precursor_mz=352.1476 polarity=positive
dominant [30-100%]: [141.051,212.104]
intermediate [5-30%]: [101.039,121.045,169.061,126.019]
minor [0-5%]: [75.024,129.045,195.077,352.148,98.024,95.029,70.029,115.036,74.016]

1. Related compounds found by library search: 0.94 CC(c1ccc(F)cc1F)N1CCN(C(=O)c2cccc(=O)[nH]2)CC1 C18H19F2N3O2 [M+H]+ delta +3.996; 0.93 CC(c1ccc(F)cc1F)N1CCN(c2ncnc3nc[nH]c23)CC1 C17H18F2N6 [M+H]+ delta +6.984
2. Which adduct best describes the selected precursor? [M+H]+
3. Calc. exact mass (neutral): 351.1394
4. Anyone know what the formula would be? C17H19F2N3O3
5. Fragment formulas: 212.104 C9H14N3O3+; 169.061 C7H9N2O3+; 141.051 C8H7F2+; 121.045 C8H6F+; 101.039 C8H5+
6. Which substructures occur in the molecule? amide, methoxy, tertiary amine, benzene ring, piperazine, aryl fluoride
7. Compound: 1-[1-(2,4-difluorophenyl)ethyl]-4-(3-methoxy-1,2-oxazole-5-carbonyl)piperazine
8. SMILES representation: COc1cc(C(=O)N2CCN(C(C)c3ccc(F)cc3F)CC2)on1
9. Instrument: Bruker timsTOF Pro 2
10. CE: 20/40/60 eV combined
